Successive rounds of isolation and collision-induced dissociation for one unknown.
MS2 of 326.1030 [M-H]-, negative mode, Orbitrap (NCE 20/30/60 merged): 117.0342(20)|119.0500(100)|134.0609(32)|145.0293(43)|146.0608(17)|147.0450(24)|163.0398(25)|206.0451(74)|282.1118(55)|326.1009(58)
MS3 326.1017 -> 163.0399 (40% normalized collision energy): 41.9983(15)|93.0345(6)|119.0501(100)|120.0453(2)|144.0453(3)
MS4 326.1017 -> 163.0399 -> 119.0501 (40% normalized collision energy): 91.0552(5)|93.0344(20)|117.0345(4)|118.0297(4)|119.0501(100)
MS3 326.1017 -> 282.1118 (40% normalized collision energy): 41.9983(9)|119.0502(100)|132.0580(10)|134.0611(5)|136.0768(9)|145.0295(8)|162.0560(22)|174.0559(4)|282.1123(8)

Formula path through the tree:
C18H16NO5- -(C9H9NO2)-> C9H7O3- -(CO2)-> C8H7O-
C18H16NO5- -(CO2)-> C17H16NO3-
formula	C18H17NO5
smiles	O=C(C=Cc1ccc(O)cc1)NC(Cc1ccc(O)cc1)C(=O)O
name	(2S)-3-(4-hydroxyphenyl)-2-[3-(4-hydroxyphenyl)prop-2-enamido]propanoic acid
reported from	Theobroma cacao, Allium atroviolaceum
